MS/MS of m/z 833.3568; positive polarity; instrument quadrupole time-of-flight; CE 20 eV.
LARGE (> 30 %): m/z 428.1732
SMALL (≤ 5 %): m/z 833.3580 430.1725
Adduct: [2M+Na]+
Formula: C19H27N5O3S
